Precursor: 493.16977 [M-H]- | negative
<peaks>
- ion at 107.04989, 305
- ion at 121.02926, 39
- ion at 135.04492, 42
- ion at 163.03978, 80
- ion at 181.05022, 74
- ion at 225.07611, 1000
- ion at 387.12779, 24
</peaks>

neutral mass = 494.1788
formula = C24H30O11
class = Organooxygen compounds / Carbohydrates and carbohydrate conjugates
smiles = CC(O)C(O)(Cc1ccc(O)cc1)C(=O)OCc1ccc(OC2OC(CO)C(O)C(O)C2O)cc1
name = challenge-204
instrument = Orbitrap ID-X
collision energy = merged NCE 15/20/60
